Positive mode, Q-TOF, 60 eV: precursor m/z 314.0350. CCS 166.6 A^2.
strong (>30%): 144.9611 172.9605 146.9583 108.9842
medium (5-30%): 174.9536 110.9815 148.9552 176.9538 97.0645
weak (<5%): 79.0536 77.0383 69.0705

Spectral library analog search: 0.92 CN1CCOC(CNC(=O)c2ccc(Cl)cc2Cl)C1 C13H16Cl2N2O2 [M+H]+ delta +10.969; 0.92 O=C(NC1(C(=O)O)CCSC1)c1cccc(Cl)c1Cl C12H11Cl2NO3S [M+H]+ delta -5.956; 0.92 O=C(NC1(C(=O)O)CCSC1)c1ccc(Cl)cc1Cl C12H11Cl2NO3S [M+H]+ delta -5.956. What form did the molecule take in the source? [M+H-CH3OH]+. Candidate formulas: C15H17Cl2NO4 (+1.4 ppm), C11H18ClFNO6P (-1.4 ppm), C12H18Cl2FNO5 (-1.9 ppm), C13H19Cl2F2NOS (+2.0 ppm), C13H14Cl2FN5O (-5.8 ppm); 105 CHNOPSFCl formulas within 10 ppm. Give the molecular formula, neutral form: C15H17Cl2NO4. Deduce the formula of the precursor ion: C14H14Cl2NO3+. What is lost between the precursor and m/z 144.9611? C8H11NO3. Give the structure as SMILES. COC(=O)C1(CNC(=O)c2cc(Cl)ccc2Cl)CCOCC1.
